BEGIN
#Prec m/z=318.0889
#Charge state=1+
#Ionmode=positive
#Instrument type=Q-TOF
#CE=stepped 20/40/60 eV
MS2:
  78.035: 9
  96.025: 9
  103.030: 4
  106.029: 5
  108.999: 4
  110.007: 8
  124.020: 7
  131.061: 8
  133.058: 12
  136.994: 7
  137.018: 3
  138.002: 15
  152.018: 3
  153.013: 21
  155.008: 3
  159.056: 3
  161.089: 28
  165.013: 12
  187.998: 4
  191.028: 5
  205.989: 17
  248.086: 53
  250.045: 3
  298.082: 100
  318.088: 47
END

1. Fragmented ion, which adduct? [M+H]+
2. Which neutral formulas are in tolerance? C17H16ClNO3 (-0.8 ppm), C13H14F3N3OS (+2.1 ppm), C10H22Cl2N3O2P (-3.3 ppm), C15H15N3O3S (-5.6 ppm); 61 CHNOPSFCl formulas within 10 ppm
3. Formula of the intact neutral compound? C13H14F3N3OS
4. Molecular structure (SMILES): CCN(CC(C)C#N)C(=O)c1cccnc1SC(F)(F)F
